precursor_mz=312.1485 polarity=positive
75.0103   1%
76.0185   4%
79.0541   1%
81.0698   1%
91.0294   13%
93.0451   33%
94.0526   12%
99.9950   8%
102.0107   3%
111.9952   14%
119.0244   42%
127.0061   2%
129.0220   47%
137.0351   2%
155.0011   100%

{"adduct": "[M+H]+", "candidate_formulas": "C13H18F5N3 (-2.8 ppm), C15H22ClN3O2 (+3.8 ppm), C12H26ClN3O2S (-7.1 ppm); 28 CHNOPSFCl formulas within 10 ppm", "formula": "C15H22ClN3O2", "fragments": "155.0011 C6H4ClN2O+; 129.0220 C5H6ClN2+; 119.0244 C6H3N2O+; 111.9952 C5H3ClN+; 94.0526 C5H6N2+; 93.0451 C5H5N2+; 91.0294 C5H3N2+; 76.0185 C5H2N+", "smiles": "C1(CCNC(=O)Nc2cncc(Cl)c2)CCC(OC)CC1", "name": "1-(5-chloropyridin-3-yl)-3-[2-(4-methoxycyclohexyl)ethyl]urea", "instrument": "Bruker timsTOF Pro 2", "collision_energy": "60 eV", "ccs": "187.4"}
